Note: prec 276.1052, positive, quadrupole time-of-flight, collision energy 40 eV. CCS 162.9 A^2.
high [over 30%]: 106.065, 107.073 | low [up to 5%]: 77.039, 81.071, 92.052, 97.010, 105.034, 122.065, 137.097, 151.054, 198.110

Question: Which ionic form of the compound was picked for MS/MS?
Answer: [M+H]+
Question: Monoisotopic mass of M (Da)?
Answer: 275.0980
Question: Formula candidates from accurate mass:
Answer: C15H17NO2S (-0.3 ppm), C13H11F2N5 (-1.2 ppm), C10H20F3NS2 (-3.6 ppm), C7H16ClF2N5O2 (+6.8 ppm), C11H17NO7 (-9.4 ppm); 25 CHNOPSFCl formulas within 10 ppm
Question: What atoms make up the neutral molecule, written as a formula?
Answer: C15H17NO2S
Question: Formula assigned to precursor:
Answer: C15H18NO2S+
Question: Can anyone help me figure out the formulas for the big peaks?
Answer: 107.073 C7H9N+; 106.065 C7H8N+; 97.010 C5H5S+; 77.039 C6H5+
Question: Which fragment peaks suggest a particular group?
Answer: 77.039 = phenyl
Question: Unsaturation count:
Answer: 8
Question: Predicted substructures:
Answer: aniline nitrogen, sulfonamide, benzene ring
Question: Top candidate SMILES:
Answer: CCc1ccc(S(=O)(=O)N(C)c2ccccc2)cc1
